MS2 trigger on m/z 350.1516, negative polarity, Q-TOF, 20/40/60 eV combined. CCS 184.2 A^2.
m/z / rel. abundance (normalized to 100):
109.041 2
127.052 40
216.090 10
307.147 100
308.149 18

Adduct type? [M-H]-. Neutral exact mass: 351.1583. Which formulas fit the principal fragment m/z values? 307.147 C19H19N2O2-; 216.090 C12H12N2O2-; 127.052 C5H7N2O2-. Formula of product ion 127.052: C5H7N2O2-. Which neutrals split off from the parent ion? CHNO (isocyanic acid) to 307.147. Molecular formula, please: C20H21N3O3. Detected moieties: amide; imide; urea; benzene ring. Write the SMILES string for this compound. C(Cc1ccccc1)(NC(=O)CN1C(=O)CCNC1=O)c1ccccc1. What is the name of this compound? 2-(2,6-dioxo-1,3-diazinan-1-yl)-N-(1,2-diphenylethyl)acetamide.
